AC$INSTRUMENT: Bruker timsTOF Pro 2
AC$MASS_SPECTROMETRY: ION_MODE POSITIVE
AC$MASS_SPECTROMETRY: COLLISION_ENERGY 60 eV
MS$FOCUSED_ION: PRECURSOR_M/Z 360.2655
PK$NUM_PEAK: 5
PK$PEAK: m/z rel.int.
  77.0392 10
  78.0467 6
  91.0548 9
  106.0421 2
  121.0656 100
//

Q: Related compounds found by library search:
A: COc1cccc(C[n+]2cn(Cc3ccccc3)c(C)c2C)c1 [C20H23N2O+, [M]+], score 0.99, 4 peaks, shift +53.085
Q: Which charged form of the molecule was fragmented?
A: [M+H]+
Q: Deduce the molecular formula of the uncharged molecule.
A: C21H33N3O2
Q: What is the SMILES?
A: COc1ccc(CN2CCN(CCC(=O)NC3CCCCC3)CC2)cc1
